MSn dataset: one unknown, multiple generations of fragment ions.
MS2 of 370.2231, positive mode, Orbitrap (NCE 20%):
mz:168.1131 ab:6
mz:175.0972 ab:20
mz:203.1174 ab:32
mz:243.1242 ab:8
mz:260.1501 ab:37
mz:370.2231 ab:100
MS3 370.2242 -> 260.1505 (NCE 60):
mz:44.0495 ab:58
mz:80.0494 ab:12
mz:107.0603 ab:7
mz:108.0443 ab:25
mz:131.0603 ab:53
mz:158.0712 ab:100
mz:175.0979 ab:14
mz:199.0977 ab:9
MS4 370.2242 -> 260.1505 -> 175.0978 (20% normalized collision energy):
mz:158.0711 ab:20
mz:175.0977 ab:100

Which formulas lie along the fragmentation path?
C20H28N5O2+ -(C7H10O)-> C13H18N5O+ -(C4H7NO)-> C9H11N4+
ADDUCT: [M+H]+
FORMULA: C20H27N5O2
SMILES: CC(CC(=O)NCc1cccnc1-n1ccnc1)NC(=O)C1CCCCC1
